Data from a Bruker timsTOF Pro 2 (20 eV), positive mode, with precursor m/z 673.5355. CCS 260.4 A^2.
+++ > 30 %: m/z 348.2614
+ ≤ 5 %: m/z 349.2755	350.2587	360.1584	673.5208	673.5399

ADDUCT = [2M+Na]+
FORMULA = C18H35N3O2
PRECURSOR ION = C36H70N6NaO4+
FRAGMENTS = 348.2614 C18H35N3NaO2+
